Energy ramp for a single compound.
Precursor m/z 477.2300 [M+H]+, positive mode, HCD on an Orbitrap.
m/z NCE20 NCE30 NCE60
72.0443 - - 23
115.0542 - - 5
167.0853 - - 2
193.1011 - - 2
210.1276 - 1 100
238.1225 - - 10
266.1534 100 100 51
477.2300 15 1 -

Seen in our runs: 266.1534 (C18H20NO+) tops the low-energy scan, 210.1276 (C15H16N+) tops the high-energy scan.
Q: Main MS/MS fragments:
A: 266.1534 C18H20NO+; 238.1225 C16H16NO+; 210.1276 C15H16N+; 72.0443 C3H6NO+
Q: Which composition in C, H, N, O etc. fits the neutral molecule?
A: C29H33ClN2O2
Q: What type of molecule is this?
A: Benzenoids > Benzene and substituted derivatives > Diphenylmethanes
Q: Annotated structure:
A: CN(C)C(=O)C(CCN1CCC(O)(c2ccc(Cl)cc2)CC1)(c1ccccc1)c1ccccc1
Q: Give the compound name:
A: loperamide
